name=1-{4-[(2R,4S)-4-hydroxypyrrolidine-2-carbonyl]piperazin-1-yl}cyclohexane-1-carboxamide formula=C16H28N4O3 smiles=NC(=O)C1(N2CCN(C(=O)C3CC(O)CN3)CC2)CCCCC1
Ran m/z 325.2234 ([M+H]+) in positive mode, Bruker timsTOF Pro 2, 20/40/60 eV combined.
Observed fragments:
86.0608 18 C4H8NO+
87.0923 2 C4H11N2+
167.1553 30 C10H19N2+
212.1764 10 C11H22N3O+
280.2030 33 C15H26N3O2+
325.2238 100 C16H29N4O3+
CCS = 175.1
